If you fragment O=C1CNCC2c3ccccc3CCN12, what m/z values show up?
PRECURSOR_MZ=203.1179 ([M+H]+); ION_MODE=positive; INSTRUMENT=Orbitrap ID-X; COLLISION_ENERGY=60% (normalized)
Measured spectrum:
m/z: 174.092 | rel: 0.06 | assignment: C11H12NO+
m/z: 146.096 | rel: 0.07 | assignment: C10H12N+
m/z: 145.089 | rel: 0.05 | assignment: C10H11N+
m/z: 132.081 | rel: 1.00 | assignment: C9H10N+
m/z: 129.070 | rel: 0.10 | assignment: C10H9+
m/z: 105.070 | rel: 0.08 | assignment: C8H9+
m/z: 72.044 | rel: 0.05 | assignment: C3H6NO+
m/z: 44.049 | rel: 0.11 | assignment: C2H6N+
